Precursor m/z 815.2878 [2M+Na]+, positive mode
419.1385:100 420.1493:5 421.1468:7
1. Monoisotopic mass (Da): 396.1485
2. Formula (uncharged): C22H21FN2O4
3. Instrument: Bruker timsTOF Pro 2
4. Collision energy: 40 eV
5. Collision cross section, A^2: 280.8
